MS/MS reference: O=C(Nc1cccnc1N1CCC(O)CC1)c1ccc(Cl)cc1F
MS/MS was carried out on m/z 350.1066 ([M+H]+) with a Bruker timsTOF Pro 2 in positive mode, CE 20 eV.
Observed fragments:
major, > 30 %: 122.072 176.119 350.107
